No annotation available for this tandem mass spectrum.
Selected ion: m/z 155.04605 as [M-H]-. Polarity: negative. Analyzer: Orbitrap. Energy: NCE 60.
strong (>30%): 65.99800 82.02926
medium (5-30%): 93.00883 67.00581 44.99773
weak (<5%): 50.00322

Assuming [M-H]-, what neutral mass results? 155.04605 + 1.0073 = 156.0533 Da.
A 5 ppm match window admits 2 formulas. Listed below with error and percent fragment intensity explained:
C4H10F2N2S +0.3 ppm, 0%
C6H8N2O3 -1.1 ppm, 100%
The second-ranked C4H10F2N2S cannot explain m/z 82.02926, whereas C6H8N2O3 assigns it as C4H4NO-.
We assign C6H8N2O3, which fits the MS/MS peaks best (-1.1 ppm; RDBE = 4).
Interpretation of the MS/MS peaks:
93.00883 C4HN2O-, loss of C2H6O2
82.02926 C4H4NO-, loss of C2H3NO2
50.00322 C3N-, loss of C3H7NO3
44.99773 CHO2-, loss of C5H6N2O
Possible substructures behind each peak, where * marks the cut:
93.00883 *C(O)c1cnn(*)c1
Our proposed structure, Cn1cc(C(O)C(=O)O)cn1, matches the formula C6H8N2O3.
